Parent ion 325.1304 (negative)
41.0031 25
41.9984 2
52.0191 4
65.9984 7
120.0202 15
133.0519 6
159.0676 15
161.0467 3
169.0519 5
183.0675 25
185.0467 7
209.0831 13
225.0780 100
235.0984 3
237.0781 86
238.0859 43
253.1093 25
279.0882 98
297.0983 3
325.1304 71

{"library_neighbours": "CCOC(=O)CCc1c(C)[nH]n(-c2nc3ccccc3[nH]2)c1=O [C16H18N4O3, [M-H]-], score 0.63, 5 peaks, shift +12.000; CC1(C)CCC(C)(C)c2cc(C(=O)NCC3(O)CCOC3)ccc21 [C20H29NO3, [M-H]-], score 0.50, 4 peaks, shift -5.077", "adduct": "[M-H]-", "candidate_formulas": "C9H19F5N4O3 (-0.2 ppm), C17H18N4O3 (-0.7 ppm), C13H22F3N2O2P (+1.8 ppm), C10H18N10OS (-2.8 ppm), C10H15FN10O2 (+4.1 ppm); 24 CHNOPSFCl formulas within 5 ppm", "formula": "C17H18N4O3", "fragments": "279.0882 C15H11N4O2-, 253.1093 C14H13N4O-, 237.0781 C13H9N4O-, 225.0780 C12H9N4O-, 183.0675 C10H7N4-", "neutral_losses": "C2H6O (ethanol) to 279.0882", "smiles": "c1(CCC(=O)OCC)c(C)nc2nc(-c3ccccc3)[nH]n2c1=O", "instrument": "Orbitrap ID-X, MSn scans merged into one pseudo-MS2", "collision_energy": "stepped or merged NCE 20/40/45/60"}
